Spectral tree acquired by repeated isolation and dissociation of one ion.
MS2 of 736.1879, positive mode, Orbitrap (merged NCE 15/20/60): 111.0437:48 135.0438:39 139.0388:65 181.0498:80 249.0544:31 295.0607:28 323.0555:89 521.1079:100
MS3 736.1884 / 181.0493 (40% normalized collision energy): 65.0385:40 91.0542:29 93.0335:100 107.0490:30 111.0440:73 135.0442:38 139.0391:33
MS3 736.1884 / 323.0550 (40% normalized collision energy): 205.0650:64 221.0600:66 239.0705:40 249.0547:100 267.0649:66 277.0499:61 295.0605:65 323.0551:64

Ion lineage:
C36H34NO16+, minus C27H25NO12 gives C9H9O4+
C36H34NO16+, minus C18H23NO10 gives C18H11O6+
Q: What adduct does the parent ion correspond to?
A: [M+NH4]+
Q: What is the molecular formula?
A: C36H30O16
Q: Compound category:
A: Phenylpropanoids and polyketides > 2-arylbenzofuran flavonoids
Q: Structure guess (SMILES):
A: O=C(C=Cc1ccc(O)c2c1C(C(=O)OC(Cc1ccc(O)c(O)c1)C(=O)O)C(c1ccc(O)c(O)c1)O2)OC(Cc1ccc(O)c(O)c1)C(=O)O
Q: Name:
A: Salvianolic acid B
Q: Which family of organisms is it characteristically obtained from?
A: Lamiaceae
